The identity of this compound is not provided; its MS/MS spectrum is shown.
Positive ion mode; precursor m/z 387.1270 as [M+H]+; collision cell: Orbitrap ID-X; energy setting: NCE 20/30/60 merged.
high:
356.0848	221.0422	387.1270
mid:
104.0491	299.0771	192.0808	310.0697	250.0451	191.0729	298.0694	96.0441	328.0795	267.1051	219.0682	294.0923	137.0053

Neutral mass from [M+H]+: 387.1270 - 1.0073 = 386.1197 Da.
Within 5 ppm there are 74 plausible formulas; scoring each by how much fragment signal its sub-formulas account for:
C12H16F2N10OS 0.0 ppm, 96%
C14H14N10O4 -0.6 ppm, 95%
C22H18N4OS -1.1 ppm, 100%
Assigned: C22H18N4OS; ppm error -1.1; rings + double bonds 16.
Peak-by-peak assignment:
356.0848 C21H14N3OS+, loss of methylamine (CH5N)
137.0053 C7H5OS+, loss of C15H14N4
104.0491 C7H6N+, loss of C15H13N3OS
Suggested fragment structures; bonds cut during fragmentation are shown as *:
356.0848 *C(=O)c1ccccc1Sc1ccc2c(C=Cc3ccccn3)n[nH]c2c1
137.0053 *Sc1ccccc1C(*)=O
104.0491 *C=Cc1ccccn1
The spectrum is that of Axitinib, C22H18N4OS, SMILES c1c(Sc2ccccc2C(=O)NC)ccc2c(C=Cc3ccccn3)n[nH]c12.
